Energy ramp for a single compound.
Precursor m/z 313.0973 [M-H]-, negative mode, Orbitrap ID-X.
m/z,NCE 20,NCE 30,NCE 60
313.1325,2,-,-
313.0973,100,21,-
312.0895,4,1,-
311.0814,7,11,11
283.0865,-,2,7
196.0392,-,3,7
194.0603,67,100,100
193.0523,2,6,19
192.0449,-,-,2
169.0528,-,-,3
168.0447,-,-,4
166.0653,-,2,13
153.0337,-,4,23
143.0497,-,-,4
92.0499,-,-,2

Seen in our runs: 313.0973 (C20H13N2O2-) tops the low-energy scan, 194.0603 (C13H8NO-) tops the high-energy scan.
fragments	194.0603 C13H8NO-, 193.0523 C13H7NO-, 166.0653 C12H8N-
formula	C20H14N2O2
smiles	O=C(Nc1ccccc1)c1ccc2noc(-c3ccccc3)c2c1
name	N,3-diphenyl-2,1-benzoxazole-5-carboxamide
